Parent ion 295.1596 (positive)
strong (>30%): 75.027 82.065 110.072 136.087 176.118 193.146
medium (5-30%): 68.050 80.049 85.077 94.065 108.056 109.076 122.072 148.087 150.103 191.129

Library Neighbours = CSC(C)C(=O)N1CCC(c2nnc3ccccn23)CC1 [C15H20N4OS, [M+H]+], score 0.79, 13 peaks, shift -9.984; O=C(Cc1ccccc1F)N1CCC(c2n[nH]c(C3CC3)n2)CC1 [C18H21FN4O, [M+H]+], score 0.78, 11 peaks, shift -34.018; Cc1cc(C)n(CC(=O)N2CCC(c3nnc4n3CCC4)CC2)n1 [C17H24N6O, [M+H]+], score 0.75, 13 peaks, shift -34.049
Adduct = [M+H]+
Candidate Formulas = C14H22N4OS (+3.0 ppm), C19H19FN2 (-3.1 ppm), C13H26O5S (+7.6 ppm); 20 CHNOPSFCl formulas within 10 ppm
Formula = C14H22N4OS
Fragments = 136.087 C7H10N3+, 110.072 C5H8N3+, 75.027 C3H7S+
Smiles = CSC(C)C(=O)N1CCC(c2nnc3n2CCC3)CC1
Name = 2-(methylsulfanyl)-1-(4-{5H,6H,7H-pyrrolo[2,1-c][1,2,4]triazol-3-yl}piperidin-1-yl)propan-1-one
Instrument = Bruker timsTOF Pro 2
Collision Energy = 60 eV
Ccs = 165.2
